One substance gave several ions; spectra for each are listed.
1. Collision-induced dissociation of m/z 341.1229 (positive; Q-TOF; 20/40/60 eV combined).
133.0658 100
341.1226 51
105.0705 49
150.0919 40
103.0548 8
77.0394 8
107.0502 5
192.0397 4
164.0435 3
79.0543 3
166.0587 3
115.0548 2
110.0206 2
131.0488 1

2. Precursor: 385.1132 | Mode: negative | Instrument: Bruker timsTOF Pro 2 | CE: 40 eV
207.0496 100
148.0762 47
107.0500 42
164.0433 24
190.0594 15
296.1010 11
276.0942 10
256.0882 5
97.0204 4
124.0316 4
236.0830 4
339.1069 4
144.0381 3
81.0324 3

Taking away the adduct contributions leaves 340.1156 from 341.1229 as [M+H]+; 340.1150 from 385.1132 as [M+HCOO]-.
Top-ranked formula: C15H15F3N4O2
What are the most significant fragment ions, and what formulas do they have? from the [M+H]+ precursor, 192.0397 C6H5F3N3O+, 103.0548 C8H7+
Give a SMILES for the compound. O=C(Nc1cnn(CC(F)(F)F)c1)NC1COc2ccccc2C1
